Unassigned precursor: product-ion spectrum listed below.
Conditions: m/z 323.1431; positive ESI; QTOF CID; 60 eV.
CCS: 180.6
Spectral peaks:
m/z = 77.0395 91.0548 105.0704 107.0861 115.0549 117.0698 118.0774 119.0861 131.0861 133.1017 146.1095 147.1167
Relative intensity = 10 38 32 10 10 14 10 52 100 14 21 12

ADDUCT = [M+H]+
PRECURSOR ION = C16H23N2O3S+
FORMULA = C16H22N2O3S
RDBE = 7
SMILES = Cc1conc1NS(=O)(=O)c1c(C)cc(C(C)(C)C)cc1C
NAME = 4-tert-butyl-2,6-dimethyl-N-(4-methyl-1,2-oxazol-3-yl)benzene-1-sulfonamide
